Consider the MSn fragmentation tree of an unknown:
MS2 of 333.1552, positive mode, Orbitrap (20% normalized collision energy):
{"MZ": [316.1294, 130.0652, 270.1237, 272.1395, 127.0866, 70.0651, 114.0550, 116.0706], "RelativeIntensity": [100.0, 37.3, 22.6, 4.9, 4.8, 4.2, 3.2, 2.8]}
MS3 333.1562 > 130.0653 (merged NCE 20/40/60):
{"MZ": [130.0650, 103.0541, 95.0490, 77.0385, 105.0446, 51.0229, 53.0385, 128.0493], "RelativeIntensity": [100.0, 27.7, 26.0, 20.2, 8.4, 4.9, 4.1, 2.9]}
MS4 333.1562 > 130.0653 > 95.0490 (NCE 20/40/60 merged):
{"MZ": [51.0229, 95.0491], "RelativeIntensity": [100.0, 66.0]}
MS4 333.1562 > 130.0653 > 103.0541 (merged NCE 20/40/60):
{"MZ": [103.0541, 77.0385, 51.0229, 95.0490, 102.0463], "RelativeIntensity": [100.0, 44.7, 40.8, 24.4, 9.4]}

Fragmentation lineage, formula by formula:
C16H21N4O4+ -(C7H13N3O4)-> C9H8N+ -(CHN)-> C8H7+
Adduct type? [M+H]+. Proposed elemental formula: C16H20N4O4. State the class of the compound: Carboxylic acids and derivatives / Amino acids, peptides, and analogues. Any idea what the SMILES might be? O=C(N)NCCCC(NC(=O)Cn1ccc2ccccc21)C(=O)O. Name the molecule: EiM08-11096.
